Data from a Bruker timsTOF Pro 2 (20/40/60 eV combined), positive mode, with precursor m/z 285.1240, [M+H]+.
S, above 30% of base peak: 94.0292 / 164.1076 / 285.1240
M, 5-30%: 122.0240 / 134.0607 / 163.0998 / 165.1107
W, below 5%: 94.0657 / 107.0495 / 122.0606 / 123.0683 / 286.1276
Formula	C16H16N2O3
Smiles	Cc1ccc2c(c1)OC(C)CN2C(=O)c1ncccc1O
Name	2-(2,7-dimethyl-3,4-dihydro-2H-1,4-benzoxazine-4-carbonyl)pyridin-3-ol
